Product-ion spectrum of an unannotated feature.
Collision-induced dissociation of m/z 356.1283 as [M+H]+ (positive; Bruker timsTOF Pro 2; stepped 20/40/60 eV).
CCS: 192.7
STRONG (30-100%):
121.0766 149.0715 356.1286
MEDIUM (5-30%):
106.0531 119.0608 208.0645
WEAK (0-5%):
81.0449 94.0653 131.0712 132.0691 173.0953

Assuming [M+H]+, what neutral mass results? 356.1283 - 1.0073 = 355.1210 Da.
Accurate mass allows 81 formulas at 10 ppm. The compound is C18H18ClN5O (+2.9 ppm, 12 rings plus double bonds).
Sub-formulas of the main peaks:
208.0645 C10H11ClN3+, loss of C8H8N2O
149.0715 C8H9N2O+, loss of C10H10ClN3
121.0766 C7H9N2+, loss of C11H10ClN3O
119.0608 C7H7N2+, loss of C11H12ClN3O
106.0531 C6H6N2+, loss of C12H13ClN3O
Structural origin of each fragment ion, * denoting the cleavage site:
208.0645 *Nc1n[nH]c(C)c1-c1ccc(Cl)cc1
149.0715 *C(=O)C1CCn2ccnc2C1
121.0766 *C1CCn2ccnc2C1
119.0608 *C1CCn2ccnc2C1
Confirmed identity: N-[4-(4-chlorophenyl)-5-methyl-1H-pyrazol-3-yl]-5H,6H,7H,8H-imidazo[1,2-a]pyridine-7-carboxamide, C18H18ClN5O, Cc1[nH]nc(NC(=O)C2CCn3ccnc3C2)c1-c1ccc(Cl)cc1
